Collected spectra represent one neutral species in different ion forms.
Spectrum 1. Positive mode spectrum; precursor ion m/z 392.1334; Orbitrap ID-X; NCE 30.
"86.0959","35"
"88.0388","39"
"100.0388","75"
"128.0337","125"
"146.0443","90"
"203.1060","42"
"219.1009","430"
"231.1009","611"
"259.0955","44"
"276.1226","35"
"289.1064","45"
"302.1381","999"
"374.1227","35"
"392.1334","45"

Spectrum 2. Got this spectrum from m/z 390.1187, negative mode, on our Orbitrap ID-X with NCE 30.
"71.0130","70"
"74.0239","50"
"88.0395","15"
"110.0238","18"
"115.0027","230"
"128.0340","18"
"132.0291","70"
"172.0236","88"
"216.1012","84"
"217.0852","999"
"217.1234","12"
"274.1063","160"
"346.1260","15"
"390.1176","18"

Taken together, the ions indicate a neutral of 391.1261 from 392.1334 as [M+H]+, 391.1260 from 390.1187 as [M-H]-.
Formula: C19H21NO8
Fragments: from the [M-H]- precursor, 274.1063 C15H16NO4-; 217.0852 C13H13O3-; 216.1012 C13H14NO2-; 172.0236 C6H6NO5-; 115.0027 C4H3O4-
Smiles: CCCc1cc(=O)oc2c(C)c(OCC(=O)NC(CC(=O)O)C(=O)O)ccc12
Name: EiM07-16913
